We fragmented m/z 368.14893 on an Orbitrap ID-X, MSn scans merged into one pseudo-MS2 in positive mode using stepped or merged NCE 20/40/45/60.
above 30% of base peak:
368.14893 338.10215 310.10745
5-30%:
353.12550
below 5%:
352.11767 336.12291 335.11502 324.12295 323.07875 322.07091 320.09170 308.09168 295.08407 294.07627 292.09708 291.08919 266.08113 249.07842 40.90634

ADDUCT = [M+H]+
NEUTRAL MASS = 367.1420
FORMULA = C21H21NO5
FRAGMENTS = 353.12550 C20H19NO5+; 338.10215 C19H16NO5+; 324.12295 C19H18NO4+; 310.10745 C18H16NO4+; 294.07627 C17H12NO4+
SMILES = COc1cc2c(cc1OC)-c1cc3ccc(OC)c(OC)c3c(=O)n1CC2
NAME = Oxypalmatine
